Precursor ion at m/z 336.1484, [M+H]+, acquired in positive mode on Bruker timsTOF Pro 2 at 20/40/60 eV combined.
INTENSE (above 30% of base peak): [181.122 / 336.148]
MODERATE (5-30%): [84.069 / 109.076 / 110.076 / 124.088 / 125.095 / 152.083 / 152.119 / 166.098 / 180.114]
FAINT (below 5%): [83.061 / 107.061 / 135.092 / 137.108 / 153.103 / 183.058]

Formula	C17H22ClN3O2
Smiles	c1c(OC(C)C(=O)Nc2c(C)nn(C)c2C)cc(C)c(Cl)c1C
